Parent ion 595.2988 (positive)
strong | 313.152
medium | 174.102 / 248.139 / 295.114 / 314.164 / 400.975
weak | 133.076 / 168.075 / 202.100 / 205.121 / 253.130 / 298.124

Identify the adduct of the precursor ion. [2M+Na]+. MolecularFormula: C14H18N6O. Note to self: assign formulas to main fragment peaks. 133.076 C8H9N2+. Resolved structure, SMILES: CC1CCN(C)c2ccccc2N1C(=O)Cn1cnnn1. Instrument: Bruker timsTOF Pro 2. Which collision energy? 60 eV. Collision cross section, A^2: 238.1.
